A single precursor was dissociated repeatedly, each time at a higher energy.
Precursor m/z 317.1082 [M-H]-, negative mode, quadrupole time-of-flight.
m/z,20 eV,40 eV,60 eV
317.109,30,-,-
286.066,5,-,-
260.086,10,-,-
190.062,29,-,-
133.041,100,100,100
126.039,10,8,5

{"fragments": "260.086 C13H14N3OS-; 190.062 C9H8N3O2-; 133.041 C7H5N2O-", "formula": "C15H18N4O2S", "smiles": "CCCc1ncc(C(=O)Nc2cccc(NC(=O)NC)c2)s1"}
